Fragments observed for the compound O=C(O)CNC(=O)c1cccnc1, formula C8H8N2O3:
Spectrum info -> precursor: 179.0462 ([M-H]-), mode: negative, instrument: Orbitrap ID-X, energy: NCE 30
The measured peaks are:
strong (>30%): 135.056 [C7H7N2O-] 133.040 [C7H5N2O-] 108.045 [C6H6NO-] 78.034 [C5H4N-] 44.998 [CHO2-]
